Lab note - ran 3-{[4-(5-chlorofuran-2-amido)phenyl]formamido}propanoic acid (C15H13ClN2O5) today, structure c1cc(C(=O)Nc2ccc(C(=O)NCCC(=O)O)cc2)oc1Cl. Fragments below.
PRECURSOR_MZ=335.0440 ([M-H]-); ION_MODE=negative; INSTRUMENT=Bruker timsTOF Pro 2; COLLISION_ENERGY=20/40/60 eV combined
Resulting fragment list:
335.0441	100
263.0225	68
233.0569	17
161.0356	11
220.0171	10
184.0404	6
271.0715	6
135.0564	6
207.0778	5
227.0454	3
273.0508	3
235.0271	3
299.0668	3
199.0519	2
CCS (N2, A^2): 197.3
